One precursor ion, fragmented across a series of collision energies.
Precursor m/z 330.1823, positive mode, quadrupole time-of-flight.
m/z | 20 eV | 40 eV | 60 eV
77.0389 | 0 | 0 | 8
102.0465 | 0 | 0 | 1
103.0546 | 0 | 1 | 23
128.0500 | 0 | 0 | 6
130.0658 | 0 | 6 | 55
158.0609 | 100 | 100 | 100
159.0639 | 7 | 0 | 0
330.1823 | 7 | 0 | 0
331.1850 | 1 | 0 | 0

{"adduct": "[M+H]+", "fragments": "158.0609 C10H8NO+; 130.0658 C9H8N+", "formula": "C18H23N3O3", "smiles": "CC(CC(=O)O)N1CCN(C(=O)c2cn(C)c3ccccc23)CC1"}
